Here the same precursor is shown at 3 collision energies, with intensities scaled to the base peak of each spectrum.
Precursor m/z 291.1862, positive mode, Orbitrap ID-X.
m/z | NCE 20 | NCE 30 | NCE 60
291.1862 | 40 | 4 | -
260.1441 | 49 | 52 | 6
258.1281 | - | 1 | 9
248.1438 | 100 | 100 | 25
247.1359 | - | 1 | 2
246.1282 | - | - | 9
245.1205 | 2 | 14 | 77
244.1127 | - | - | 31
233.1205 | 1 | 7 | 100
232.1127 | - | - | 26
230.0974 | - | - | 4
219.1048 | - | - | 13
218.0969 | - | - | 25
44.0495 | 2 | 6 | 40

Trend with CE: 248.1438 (C18H18N+) dominant early, 233.1205 (C17H15N+) dominant late.
Q: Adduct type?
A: [M+H]+
Q: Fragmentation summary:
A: 260.1441 C19H18N+; 248.1438 C18H18N+; 245.1205 C18H15N+; 244.1127 C18H14N+; 233.1205 C17H15N+; 232.1127 C17H14N+; 219.1048 C16H13N+; 218.0969 C16H12N+
Q: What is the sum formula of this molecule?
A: C20H22N2
Q: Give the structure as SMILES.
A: CN1CCC(=C2c3ccccc3CCc3cccnc32)CC1
Q: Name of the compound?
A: Azatadine
